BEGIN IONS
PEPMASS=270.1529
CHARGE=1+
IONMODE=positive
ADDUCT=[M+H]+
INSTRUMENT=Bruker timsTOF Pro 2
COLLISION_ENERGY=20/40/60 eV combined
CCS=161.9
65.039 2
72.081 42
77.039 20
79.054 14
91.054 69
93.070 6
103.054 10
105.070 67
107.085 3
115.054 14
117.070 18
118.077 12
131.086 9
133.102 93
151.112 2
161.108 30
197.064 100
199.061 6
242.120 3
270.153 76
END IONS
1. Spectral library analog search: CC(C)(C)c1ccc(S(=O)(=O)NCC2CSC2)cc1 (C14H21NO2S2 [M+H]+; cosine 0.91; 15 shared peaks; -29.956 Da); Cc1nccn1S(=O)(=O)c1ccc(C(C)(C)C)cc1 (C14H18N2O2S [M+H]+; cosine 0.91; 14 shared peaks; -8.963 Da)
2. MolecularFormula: C14H23NO2S
3. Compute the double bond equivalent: 4
4. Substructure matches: sulfonamide; benzene ring
5. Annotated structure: CCN(CC)S(=O)(=O)c1ccc(C(C)(C)C)cc1
